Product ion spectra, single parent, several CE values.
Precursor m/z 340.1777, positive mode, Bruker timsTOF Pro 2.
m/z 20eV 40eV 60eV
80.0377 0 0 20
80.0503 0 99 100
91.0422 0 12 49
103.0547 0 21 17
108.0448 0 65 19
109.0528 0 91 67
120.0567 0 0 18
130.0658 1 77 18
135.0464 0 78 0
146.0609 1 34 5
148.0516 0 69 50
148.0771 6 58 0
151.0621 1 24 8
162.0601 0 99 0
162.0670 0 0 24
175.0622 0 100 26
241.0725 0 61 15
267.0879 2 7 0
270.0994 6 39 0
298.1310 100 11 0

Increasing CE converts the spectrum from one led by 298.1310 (C15H16N5O2+) to one led by 80.0503 (C5H6N+).
ADDUCT	[M+H]+
FRAGMENTS	298.1310 C15H16N5O2+; 270.0994 C13H12N5O2+; 241.0725 C12H9N4O2+; 175.0622 C8H7N4O+; 151.0621 C6H7N4O+; 148.0771 C9H10NO+; 148.0516 C7H6N3O+; 146.0609 C9H8NO+
FORMULA	C18H21N5O2
SMILES	Cc1noc2ncnc(N(Cc3ccnc(OC(C)C)c3)C3CC3)c12
